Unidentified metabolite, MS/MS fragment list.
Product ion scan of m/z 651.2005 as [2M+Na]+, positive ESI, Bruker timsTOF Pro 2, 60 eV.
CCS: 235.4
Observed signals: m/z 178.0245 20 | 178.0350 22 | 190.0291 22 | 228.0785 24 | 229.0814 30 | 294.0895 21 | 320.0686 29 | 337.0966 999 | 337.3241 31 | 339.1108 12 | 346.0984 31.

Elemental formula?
C17H15FN2O3
Elucidated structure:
NC(=O)c1c(F)cccc1OCC(=O)N1CCc2ccccc21
So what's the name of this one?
2-[2-(2,3-dihydro-1H-indol-1-yl)-2-oxoethoxy]-6-fluorobenzamide
